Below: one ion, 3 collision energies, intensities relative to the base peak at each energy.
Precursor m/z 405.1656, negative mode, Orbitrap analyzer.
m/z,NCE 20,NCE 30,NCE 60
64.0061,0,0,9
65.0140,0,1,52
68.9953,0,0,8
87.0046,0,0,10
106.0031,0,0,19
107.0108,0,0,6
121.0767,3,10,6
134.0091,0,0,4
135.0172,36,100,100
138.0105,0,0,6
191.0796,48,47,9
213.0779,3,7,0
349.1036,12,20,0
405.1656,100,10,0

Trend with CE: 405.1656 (C19H20F3N6O-) dominant early, 135.0172 (C4H2F3N2-) dominant late.
Adduct	[M-H]-
Fragments	349.1036 C15H12F3N6O-; 191.0796 C8H10F3N2-; 135.0172 C4H2F3N2-
Formula	C19H21F3N6O
Smiles	FC(F)(F)c1c(C(=O)Nc2ccc(-n3nc(C)cc3C)nc2)cnn1C(C)(C)C
